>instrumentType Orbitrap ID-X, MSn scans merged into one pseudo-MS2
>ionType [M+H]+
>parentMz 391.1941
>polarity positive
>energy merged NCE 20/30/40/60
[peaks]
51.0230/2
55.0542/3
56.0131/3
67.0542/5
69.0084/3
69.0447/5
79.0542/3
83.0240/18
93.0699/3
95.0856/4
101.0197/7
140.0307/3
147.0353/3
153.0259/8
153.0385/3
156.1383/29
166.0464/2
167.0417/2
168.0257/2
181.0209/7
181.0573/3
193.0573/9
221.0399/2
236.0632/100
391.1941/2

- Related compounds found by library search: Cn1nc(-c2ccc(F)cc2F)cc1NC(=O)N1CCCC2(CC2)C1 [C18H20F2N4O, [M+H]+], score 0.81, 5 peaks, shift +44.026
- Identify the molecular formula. C20H24F2N4O2
- Fragment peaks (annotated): 236.0632 C11H8F2N3O+; 156.1383 C9H18NO+; 83.0240 C3H3N2O+
- The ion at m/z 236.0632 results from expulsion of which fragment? C9H17NO
- Molecular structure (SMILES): Cn1nc(-c2ccc(F)cc2F)cc1NC(=O)N1CCCC2(CCOCC2)C1
